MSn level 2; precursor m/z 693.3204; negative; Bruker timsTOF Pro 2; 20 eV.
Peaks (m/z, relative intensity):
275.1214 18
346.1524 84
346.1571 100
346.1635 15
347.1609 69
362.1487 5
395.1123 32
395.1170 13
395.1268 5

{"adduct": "[2M-H]-", "formula": "C18H22FN3O3", "precursor_ion": "C36H43F2N6O6-", "fragments": "346.1571 C18H21FN3O3-", "rdbe": "9"}
